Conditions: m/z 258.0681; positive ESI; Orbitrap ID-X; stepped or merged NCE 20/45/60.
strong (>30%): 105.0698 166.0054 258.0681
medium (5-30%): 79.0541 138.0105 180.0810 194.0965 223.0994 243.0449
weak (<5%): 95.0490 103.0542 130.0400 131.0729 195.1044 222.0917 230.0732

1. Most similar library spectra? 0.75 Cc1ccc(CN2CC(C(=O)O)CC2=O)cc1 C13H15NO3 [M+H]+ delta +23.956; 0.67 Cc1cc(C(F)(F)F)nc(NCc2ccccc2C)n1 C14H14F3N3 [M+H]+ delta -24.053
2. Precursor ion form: [M+H]+
3. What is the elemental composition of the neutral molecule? C15H12ClNO
4. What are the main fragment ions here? 223.0994 C15H13NO+, 194.0965 C14H12N+, 166.0054 C8H5ClNO+, 138.0105 C7H5ClN+, 79.0541 C6H7+
5. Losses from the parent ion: Cl (a chlorine radical) to 223.0994
6. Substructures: benzene ring, aryl chloride
7. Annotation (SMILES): Cc1ccc(C2=Nc3ccc(Cl)cc3OC2)cc1
